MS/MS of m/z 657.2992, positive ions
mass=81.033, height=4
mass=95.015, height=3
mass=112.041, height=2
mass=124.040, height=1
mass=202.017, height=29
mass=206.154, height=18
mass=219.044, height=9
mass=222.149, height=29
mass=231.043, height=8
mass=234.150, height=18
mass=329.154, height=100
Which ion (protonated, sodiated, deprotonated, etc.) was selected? [2M+H]+. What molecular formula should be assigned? C15H24N2O4S. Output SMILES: o1c(CNS(C)(=O)=O)ccc1C(=O)N1CC(C)CCCC1C. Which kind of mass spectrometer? Bruker timsTOF Pro 2. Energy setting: 60 eV. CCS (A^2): 237.7.
